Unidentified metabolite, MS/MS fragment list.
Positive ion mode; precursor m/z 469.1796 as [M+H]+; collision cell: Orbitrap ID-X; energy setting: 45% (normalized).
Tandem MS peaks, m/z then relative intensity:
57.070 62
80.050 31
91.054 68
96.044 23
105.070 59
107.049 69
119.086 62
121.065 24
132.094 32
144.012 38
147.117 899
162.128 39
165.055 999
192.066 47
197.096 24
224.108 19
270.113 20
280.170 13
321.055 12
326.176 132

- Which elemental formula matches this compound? C25H28N2O5S
- What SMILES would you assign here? CC(C)(C)c1ccc(CN(Cc2cccc(OCC(=O)O)c2)S(=O)(=O)c2cccnc2)cc1
- Molecule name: Evatanepag
